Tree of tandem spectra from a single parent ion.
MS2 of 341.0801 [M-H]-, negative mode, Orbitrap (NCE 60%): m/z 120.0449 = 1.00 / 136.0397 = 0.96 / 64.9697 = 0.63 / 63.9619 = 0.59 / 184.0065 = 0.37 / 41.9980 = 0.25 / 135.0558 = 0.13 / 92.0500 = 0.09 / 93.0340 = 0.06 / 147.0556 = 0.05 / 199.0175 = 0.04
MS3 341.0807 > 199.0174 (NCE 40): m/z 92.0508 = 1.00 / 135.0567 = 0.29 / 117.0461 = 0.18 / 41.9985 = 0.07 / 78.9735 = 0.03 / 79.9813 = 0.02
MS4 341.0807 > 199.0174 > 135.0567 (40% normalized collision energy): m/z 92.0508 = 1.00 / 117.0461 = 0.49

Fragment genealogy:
C14H17N2O6S- -(C7H10O3)-> C7H7N2O3S-
1. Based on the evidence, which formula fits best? C14H18N2O6S
2. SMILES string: OC(=O)C1(OC)CCN(S(=O)(=O)c2ccc(C(N)=O)cc2)CC1
